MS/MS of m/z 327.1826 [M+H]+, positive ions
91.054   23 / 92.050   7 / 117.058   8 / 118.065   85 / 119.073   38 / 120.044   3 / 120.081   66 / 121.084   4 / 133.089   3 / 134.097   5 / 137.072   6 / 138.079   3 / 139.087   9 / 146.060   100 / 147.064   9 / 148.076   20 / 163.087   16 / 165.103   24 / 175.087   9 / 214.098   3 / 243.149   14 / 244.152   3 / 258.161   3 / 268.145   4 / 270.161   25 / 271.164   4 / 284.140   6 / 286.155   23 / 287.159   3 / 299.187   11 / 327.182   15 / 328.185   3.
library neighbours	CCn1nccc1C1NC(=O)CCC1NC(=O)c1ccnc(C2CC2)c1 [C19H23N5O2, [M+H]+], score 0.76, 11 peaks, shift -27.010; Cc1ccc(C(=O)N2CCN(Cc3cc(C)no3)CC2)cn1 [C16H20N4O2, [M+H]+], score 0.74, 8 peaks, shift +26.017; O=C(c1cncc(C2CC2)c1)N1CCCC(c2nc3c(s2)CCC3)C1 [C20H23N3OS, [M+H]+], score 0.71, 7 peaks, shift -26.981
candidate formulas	C11H22N10S (+1.1 ppm), C18H22N4O2 (+3.2 ppm), C13H23ClN8 (+5.8 ppm), C11H27FN6S2 (+9.4 ppm); 32 CHNOPSFCl formulas within 10 ppm
formula	C18H22N4O2
precursor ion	C18H23N4O2+
fragments	165.103 C9H13N2O+, 146.060 C9H8NO+, 120.081 C8H10N+, 119.073 C8H9N+, 118.065 C8H8N+
smiles	Cc1nnc(C2CCCN(C(=O)c3ccnc(C4CC4)c3)C2C)o1
name	2-cyclopropyl-4-[(2S,3S)-2-methyl-3-(5-methyl-1,3,4-oxadiazol-2-yl)piperidine-1-carbonyl]pyridine
instrument	Bruker timsTOF Pro 2
collision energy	40 eV
ccs	178.9
